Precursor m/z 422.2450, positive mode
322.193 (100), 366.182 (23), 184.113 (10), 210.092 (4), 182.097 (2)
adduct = [M+H]+
formula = C25H31N3O3
smiles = Cc1ccc2nc(C3CC3)cc(C(=O)N3CC4CN(C(=O)OC(C)(C)C)CC4C3)c2c1
instrument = Bruker timsTOF Pro 2
collision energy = 40 eV
ccs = 203.2
